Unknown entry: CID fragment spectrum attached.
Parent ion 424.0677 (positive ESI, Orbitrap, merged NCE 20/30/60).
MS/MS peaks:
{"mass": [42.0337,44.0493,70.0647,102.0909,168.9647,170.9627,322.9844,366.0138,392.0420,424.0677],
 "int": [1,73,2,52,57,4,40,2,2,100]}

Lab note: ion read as [M+H]+, so M = 424.0677 - 1.0073 = 423.0604 Da.
The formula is C18H22BrN3O2S (-2.8 ppm, RDBE 9).
Given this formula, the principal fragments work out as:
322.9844 C13H12BrN2OS+, loss of C5H11NO
168.9647 C7H6Br+, loss of C11H17N3O2S
102.0909 C5H12NO+, loss of C13H11BrN2OS
44.0493 C2H6N+, loss of C16H17BrN2O2S
These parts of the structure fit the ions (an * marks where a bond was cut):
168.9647 *Cc1cccc(Br)c1
Everything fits COCCCN1CCc2[nH]c(SCc3cccc(Br)c3)nc(=O)c2C1, a C18H22BrN3O2S molecule.
